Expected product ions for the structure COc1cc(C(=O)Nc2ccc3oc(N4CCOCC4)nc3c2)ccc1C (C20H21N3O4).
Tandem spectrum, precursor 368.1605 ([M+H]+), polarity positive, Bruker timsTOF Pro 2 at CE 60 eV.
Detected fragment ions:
77.039:282 91.054:610 106.041:154 107.049:299 121.065:433 135.044:999 149.060:726 161.059:576 175.075:903 218.093:236 219.100:961
